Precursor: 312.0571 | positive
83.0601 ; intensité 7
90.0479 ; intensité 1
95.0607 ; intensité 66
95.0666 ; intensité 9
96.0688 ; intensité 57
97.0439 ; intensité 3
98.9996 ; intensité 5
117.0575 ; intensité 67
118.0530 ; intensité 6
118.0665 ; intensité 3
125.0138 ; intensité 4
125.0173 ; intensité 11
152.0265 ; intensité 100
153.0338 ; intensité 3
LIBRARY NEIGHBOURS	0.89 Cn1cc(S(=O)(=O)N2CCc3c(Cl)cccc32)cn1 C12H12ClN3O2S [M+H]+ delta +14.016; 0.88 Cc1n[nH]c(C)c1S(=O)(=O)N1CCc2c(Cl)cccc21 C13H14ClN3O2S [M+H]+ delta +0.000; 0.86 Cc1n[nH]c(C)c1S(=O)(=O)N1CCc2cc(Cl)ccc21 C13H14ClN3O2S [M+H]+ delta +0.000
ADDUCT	[M+H]+
FORMULA	C13H14ClN3O2S
FRAGMENTS	152.0265 C8H7ClN+, 117.0575 C8H7N+, 96.0688 C5H8N2+, 95.0607 C5H7N2+, 83.0601 C4H7N2+
RDBE	8
GROUPS	aniline nitrogen, sulfonamide, benzene ring, pyrazole, aryl chloride
SMILES	Cc1c(S(=O)(=O)N2CCc3cc(Cl)ccc32)cnn1C
INSTRUMENT	Bruker timsTOF Pro 2
COLLISION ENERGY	60 eV
CCS	241.2
